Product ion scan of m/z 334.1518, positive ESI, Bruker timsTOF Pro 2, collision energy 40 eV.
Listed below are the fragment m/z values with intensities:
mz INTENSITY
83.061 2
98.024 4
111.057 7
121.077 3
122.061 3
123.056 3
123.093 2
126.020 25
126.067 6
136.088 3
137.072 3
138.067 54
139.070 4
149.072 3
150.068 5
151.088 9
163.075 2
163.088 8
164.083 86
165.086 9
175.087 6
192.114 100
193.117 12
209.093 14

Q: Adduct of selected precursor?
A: [M+H]+
Q: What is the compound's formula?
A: C15H19N5O4
Q: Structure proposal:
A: C1CCC(NC(=O)c2cc(OC)no2)CN1c1nccn(C)c1=O
